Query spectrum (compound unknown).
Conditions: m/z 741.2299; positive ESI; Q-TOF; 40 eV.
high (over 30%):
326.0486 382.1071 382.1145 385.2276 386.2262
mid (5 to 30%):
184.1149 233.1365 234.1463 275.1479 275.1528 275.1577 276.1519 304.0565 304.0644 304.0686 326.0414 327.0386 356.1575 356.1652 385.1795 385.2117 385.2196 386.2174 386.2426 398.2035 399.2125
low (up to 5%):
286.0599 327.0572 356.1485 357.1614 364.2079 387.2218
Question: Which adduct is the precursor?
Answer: [2M+Na]+
Question: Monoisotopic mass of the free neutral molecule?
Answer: 359.1191
Question: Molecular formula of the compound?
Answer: C19H21NO4S
Question: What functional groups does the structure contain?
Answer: carboxylic acid; amide; benzene ring
Question: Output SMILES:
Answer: CC(C)(C)S(=O)Cc1cccc(NC(=O)c2ccc(C(=O)O)cc2)c1
